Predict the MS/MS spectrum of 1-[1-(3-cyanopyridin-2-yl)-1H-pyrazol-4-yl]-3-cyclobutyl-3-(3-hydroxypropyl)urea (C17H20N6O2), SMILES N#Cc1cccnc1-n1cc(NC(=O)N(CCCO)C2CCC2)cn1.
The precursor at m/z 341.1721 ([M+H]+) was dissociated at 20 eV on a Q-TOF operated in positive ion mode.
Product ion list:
```text
76.0759 : 0.11 (C3H10NO+);
102.0553 : 0.05 (C4H8NO2+);
130.1232 : 1.00 (C7H16NO+);
156.1029 : 0.17 (C8H14NO2+);
186.0780 : 0.25 (C9H8N5+);
212.0575 : 0.96 (C10H6N5O+);
240.1244 : 0.07 (C13H14N5+);
266.1039 : 0.28 (C14H12N5O+);
269.1151 : 0.11 (C13H13N6O+);
287.1246 : 0.23 (C13H15N6O2+);
323.1623 : 0.08 (C17H19N6O+);
341.1718 : 0.34 (C17H21N6O2+)
```
